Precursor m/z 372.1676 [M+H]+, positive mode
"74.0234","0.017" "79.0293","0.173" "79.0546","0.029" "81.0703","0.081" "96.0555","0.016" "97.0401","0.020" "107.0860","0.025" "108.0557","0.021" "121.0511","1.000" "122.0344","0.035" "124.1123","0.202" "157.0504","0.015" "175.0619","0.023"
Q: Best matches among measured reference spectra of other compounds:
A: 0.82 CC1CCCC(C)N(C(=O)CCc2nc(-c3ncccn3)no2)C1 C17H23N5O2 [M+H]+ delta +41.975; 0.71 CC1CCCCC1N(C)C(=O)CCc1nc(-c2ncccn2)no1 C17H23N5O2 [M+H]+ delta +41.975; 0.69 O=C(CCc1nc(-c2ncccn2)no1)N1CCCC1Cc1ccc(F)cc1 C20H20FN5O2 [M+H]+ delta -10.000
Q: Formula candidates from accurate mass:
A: C15H30FNO4S2 (+0.8 ppm), C18H21N5O4 (+2.6 ppm), C14H27ClFN3O5 (-5.4 ppm), C13H30ClN5OS2 (+6.2 ppm); 68 CHNOPSFCl formulas within 10 ppm
Q: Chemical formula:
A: C18H21N5O4
Q: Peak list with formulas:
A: 124.1123 C8H14N+, 122.0344 C5H4N3O+, 121.0511 C5H5N4+, 81.0703 C6H9+, 79.0293 C4H3N2+
Q: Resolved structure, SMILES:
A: O=C(O)C1CC2CCCCC2N1C(=O)CCc1nc(-c2ncccn2)no1
Q: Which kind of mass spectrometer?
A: Bruker timsTOF Pro 2
Q: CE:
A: 60 eV
Q: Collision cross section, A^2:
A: 180.6
